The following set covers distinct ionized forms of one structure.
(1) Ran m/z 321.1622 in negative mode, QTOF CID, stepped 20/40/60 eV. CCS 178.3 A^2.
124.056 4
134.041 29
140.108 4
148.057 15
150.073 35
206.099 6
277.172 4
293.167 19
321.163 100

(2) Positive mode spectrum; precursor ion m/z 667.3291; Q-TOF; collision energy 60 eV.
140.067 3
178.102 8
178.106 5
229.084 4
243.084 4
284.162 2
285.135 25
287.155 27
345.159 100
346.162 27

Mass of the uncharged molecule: 322.1695 from 321.1622 as [M-H]-, 322.1699 from 667.3291 as [2M+Na]+.
Formula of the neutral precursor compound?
C17H23FN2O3
Give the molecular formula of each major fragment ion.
from the [2M+Na]+ precursor, 345.159 C17H23FN2NaO3+, 287.155 C17H20FN2O+, 178.102 C11H13FN+
Structure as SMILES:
CCCN(CC(=O)O)C1CCCN(c2ccc(F)cc2C)C1=O
Common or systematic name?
2-{[1-(4-fluoro-2-methylphenyl)-2-oxopiperidin-3-yl](propyl)amino}acetic acid
